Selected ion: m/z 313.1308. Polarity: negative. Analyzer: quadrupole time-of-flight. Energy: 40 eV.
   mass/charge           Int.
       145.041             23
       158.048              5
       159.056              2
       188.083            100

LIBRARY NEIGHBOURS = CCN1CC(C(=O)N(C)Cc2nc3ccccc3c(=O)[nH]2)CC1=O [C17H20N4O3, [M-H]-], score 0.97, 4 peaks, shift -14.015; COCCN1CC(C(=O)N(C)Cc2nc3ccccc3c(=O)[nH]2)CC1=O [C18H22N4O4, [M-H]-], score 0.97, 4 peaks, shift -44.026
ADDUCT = [M-H]-
NEUTRAL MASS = 314.1379
CANDIDATE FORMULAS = C16H18N4O3 (+0.6 ppm), C14H20F2N4S (+1.3 ppm), C9H24ClN6O2P (-1.9 ppm); 41 CHNOPSFCl formulas within 10 ppm
FORMULA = C16H18N4O3
PRECURSOR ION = C16H17N4O3-
FRAGMENTS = 188.083 C10H10N3O-; 158.048 C9H6N2O-; 145.041 C8H5N2O-
GROUPS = amide; lactam; benzene ring; pyrimidine
SMILES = CN1CC(C(=O)N(C)Cc2nc3ccccc3c(=O)[nH]2)CC1=O
